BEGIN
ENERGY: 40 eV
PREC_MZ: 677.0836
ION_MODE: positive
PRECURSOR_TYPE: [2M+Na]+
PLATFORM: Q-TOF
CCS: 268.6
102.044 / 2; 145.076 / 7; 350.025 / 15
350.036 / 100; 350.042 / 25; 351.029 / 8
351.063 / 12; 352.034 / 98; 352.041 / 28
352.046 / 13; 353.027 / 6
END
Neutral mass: 327.0470. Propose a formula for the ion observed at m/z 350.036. C14H18BrNNaO3+. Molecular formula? C14H18BrNO3. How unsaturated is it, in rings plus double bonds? 6. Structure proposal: COCC(=O)N1CCC(Oc2cccc(Br)c2)CC1.
